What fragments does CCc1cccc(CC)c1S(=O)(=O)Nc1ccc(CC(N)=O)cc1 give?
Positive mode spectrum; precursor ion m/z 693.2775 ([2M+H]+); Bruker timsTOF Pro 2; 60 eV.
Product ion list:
Ion m/z | 105.0699 | 106.0652 | 122.0594 | 133.1022 | 149.0712 | 150.0797 | 163.0576 | 165.0659
height | 3.9 | 100.0 | 3.7 | 21.9 | 8.8 | 30.8 | 3.6 | 4.0
assignment | C8H9+ | C7H8N+ | - | C10H13+ | C8H9N2O+ | C8H10N2O+ | - | -
